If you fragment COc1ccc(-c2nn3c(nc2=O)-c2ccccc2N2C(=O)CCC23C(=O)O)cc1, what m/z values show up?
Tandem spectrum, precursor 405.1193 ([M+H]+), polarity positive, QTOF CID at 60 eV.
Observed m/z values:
MAJOR (over 30%):
130.066 [C9H8N+] / 134.061 [C8H8NO+] / 142.054 / 149.072 / 155.061 / 157.077
MODERATE (5 to 30%):
77.039 [C6H5+] / 92.026 / 107.050 [C7H7O+] / 129.046 / 143.074 [C10H9N+] / 144.056 [C8H6N3+] / 144.082 [C10H10N+] / 172.088 / 185.071 / 233.109 / 261.113 [C16H13N4+] / 262.119 / 290.116 / 303.113
Collision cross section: 193.1
